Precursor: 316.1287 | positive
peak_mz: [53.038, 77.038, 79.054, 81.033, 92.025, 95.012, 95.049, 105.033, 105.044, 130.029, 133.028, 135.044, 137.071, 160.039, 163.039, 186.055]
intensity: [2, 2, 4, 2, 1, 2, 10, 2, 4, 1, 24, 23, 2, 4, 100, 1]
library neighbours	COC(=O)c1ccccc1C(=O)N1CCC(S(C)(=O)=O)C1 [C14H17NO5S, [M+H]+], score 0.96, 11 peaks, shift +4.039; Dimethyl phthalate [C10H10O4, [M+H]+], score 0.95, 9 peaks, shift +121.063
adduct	[M+H]+
candidate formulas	C14H19F2N3OS (-0.8 ppm), C16H17N3O4 (-1.5 ppm), C8H19ClFN7O3 (-2.4 ppm), C9H14FN9O3 (+3.4 ppm), C10H23Cl2N5O2 (-4.6 ppm); 21 CHNOPSFCl formulas within 5 ppm
formula	C16H17N3O4
fragments	163.039 C9H7O3+; 160.039 C9H6NO2+; 135.044 C8H7O2+; 133.028 C8H5O2+; 105.044 C6H5N2+; 95.049 C6H7O+; 79.054 C6H7+
name	methyl 2-[2-(3-methyl-1,2,4-oxadiazol-5-yl)pyrrolidine-1-carbonyl]benzoate
smiles	COC(=O)c1ccccc1C(=O)N1CCCC1c1nc(C)no1
instrument	Orbitrap ID-X
collision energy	NCE 60%
